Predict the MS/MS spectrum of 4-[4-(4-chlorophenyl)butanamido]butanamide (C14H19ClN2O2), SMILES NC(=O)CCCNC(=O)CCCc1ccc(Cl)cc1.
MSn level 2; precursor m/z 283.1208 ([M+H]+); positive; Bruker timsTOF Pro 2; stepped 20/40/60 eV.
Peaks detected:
85.0762 58 C4H9N2+
86.0603 999 C4H8NO+
89.0399 24 C7H5+
125.0158 317 C7H6Cl+
127.0546 37 C10H7+
128.0625 67 C10H8+
163.0313 22 C10H8Cl+
181.0423 151 C10H10ClO+
